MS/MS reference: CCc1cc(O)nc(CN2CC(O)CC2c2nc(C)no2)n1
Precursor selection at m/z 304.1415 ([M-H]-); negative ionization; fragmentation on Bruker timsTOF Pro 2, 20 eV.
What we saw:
137.0723, 100% (C7H9N2O-); 164.0833, 15% (C8H10N3O-); 176.0830, 9% (C9H10N3O-); 192.1126, 2% (C10H14N3O-); 202.1006, 18% (C11H12N3O-); 220.1093, 61% (C11H14N3O2-); 304.1424, 29% (C14H18N5O3-)
Ion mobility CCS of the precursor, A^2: 177.3
